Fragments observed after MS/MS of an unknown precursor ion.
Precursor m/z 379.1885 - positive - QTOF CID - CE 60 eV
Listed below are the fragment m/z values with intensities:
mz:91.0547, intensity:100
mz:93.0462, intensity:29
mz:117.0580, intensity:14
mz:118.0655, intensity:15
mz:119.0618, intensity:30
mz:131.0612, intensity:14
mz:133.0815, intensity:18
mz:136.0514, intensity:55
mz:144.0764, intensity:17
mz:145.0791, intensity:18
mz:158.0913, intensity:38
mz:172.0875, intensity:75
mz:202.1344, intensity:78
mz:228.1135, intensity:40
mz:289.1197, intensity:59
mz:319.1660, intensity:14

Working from [M+H]+: M = 379.1885 - 1.0073 = 378.1812 Da.
Q: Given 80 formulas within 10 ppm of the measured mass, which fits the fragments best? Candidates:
C17H23FN6O3 -0.9 ppm, 88%
C11H24FN10O2P +1.8 ppm, 88%
C20H22N6O2 +2.1 ppm, 94%
C15H23ClN10 +4.4 ppm, 85%
On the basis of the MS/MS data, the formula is C20H22N6O2 (+2.1 ppm; 13 rings and double bonds).
Assign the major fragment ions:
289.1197 C16H13N6+, loss of C4H10O2
228.1135 C13H14N3O+, loss of C7H9N3O
202.1344 C12H16N3+, loss of C8H7N3O2
136.0514 C6H6N3O+, loss of C14H17N3O
119.0618 C7H7N2+, loss of C13H16N4O2
93.0462 C5H5N2+, loss of C15H18N4O2
91.0547 C7H7+, loss of C13H16N6O2; benzyl/tropylium
Annotated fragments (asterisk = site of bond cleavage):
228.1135 *C(=O)c1nc(C)n(-c2ccccc2C(C)C)n1
202.1344 *c1nc(C)n(-c2ccccc2C(C)C)n1
Output: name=N-(3-acetamidopyridin-2-yl)-5-methyl-1-[2-(propan-2-yl)phenyl]-1H-1,2,4-triazole-3-carboxamide; formula=C20H22N6O2; smiles=CC(=O)Nc1cccnc1NC(=O)c1nc(C)n(-c2ccccc2C(C)C)n1
